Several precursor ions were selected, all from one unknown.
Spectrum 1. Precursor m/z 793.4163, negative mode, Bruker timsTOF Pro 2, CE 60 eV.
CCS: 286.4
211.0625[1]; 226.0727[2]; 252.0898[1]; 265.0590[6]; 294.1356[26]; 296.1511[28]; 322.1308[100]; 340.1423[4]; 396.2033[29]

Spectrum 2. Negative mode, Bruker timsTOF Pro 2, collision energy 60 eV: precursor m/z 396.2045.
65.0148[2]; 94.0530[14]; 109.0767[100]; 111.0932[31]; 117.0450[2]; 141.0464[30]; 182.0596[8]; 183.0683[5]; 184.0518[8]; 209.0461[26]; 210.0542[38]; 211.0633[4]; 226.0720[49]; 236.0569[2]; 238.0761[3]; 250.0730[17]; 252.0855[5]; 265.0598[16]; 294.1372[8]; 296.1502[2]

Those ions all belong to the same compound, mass 397.2118 from 793.4163 as [2M-H]-, 397.2118 from 396.2045 as [M-H]-.
{"formula": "C21H27N5O3", "fragments": "from the [2M-H]- precursor, 396.2033 C21H26N5O3-, 340.1423 C17H18N5O3-, 322.1308 C17H16N5O2-, 296.1511 C16H18N5O-, 294.1356 C16H16N5O-", "name": "tert-butyl (2R)-4-methyl-2-({4-oxo-1-phenyl-1H,4H,5H-pyrazolo[3,4-d]pyrimidin-6-yl}amino)pentanoate", "smiles": "CC(C)CC(Nc1nc2c(cnn2-c2ccccc2)c(=O)[nH]1)C(=O)OC(C)(C)C"}
